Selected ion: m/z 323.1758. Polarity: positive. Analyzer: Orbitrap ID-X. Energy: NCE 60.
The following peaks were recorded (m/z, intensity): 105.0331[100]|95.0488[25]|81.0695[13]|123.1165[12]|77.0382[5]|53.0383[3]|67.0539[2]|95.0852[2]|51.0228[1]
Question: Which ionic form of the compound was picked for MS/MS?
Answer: [M+H]+
Question: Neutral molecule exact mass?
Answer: 322.1681
Question: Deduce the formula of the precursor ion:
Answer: C20H23N2O2+
Question: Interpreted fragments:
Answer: 105.0331 C7H5O+; 95.0488 C6H7O+; 81.0695 C6H9+; 77.0382 C6H5+
Question: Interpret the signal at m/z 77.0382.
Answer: C6H5+
Question: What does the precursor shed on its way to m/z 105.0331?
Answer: C13H18N2O
Question: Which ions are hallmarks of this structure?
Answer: 105.0331 = benzoyl; 77.0382 = phenyl
Question: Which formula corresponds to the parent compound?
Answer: C20H22N2O2
Question: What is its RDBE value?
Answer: 11
Question: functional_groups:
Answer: amide; benzene ring; piperazine
Question: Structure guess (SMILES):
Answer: CC1CN(C(=O)c2ccccc2)C(C)CN1C(=O)c1ccccc1
Question: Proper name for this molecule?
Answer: 1,4-dibenzoyl-2,5-dimethylpiperazine
